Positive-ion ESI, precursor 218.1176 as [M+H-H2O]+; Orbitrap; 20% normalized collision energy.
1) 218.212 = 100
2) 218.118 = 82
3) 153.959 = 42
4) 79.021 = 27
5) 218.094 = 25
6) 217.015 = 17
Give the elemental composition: C13H17NO3
